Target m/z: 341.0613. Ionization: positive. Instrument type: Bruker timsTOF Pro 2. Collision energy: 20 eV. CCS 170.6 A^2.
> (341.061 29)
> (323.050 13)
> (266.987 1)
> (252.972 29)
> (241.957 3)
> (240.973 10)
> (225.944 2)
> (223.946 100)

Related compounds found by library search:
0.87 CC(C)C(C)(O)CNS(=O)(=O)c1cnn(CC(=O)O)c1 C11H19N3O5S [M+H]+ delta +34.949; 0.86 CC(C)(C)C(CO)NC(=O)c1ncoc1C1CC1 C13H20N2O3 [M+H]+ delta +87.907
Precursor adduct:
[M+H]+
Composition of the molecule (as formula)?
C13H17BrN4O2
What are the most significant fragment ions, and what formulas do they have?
323.050 C13H16BrN4O+, 252.972 C8H6BrN4O+, 240.973 C7H6BrN4O+, 223.946 C7H3BrN3O+
Structure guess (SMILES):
CC(C)(C)C(O)CNC(=O)c1cnn2cc(Br)cnc12
